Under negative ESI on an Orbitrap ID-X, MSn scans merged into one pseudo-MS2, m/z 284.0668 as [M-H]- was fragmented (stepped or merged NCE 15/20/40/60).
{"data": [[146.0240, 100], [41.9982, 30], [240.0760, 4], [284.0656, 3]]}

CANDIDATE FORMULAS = C11H15ClF3NO2 (-0.9 ppm), C9H20ClN3OS2 (+1.6 ppm), C14H11N3O4 (-3.1 ppm), C8H16ClN3O6 (+4.6 ppm); 15 CHNOPSFCl formulas within 5 ppm
FORMULA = C14H11N3O4
PRECURSOR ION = C14H10N3O4-
FRAGMENTS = 240.0760 C13H10N3O2-, 146.0240 C8H4NO2-, 41.9982 CNO-
DIAGNOSTIC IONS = 41.9982 = cyanate
CLASS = Organic acids and derivatives > Carboxylic acids and derivatives > Amino acids, peptides, and analogues
SMILES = O=C(O)C(Cc1cnc[nH]1)N1C(=O)c2ccccc2C1=O
NAME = phathalic-anhydride L-histidine
